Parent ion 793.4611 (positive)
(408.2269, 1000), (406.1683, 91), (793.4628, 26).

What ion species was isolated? [2M+Na]+. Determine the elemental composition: C22H31N3O3. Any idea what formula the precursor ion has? C44H62N6NaO6+. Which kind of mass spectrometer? Bruker timsTOF Pro 2. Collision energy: 20 eV. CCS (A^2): 284.7.
